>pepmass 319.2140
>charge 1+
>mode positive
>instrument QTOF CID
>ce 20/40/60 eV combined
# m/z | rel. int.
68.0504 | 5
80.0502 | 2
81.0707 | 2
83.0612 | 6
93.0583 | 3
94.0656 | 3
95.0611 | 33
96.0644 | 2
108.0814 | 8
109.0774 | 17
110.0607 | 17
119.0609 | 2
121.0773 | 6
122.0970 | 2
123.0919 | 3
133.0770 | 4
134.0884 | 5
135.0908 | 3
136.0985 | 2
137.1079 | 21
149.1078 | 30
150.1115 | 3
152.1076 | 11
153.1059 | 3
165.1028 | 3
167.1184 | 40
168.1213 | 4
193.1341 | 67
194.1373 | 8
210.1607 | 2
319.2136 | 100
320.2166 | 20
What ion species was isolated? [M+H]+. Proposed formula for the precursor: C17H27N4O2+. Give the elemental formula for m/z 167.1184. C9H15N2O+. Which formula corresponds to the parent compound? C17H26N4O2. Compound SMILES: Cc1noc(C)c1CNC(C)c1cc(C2CCOCC2)nn1C.
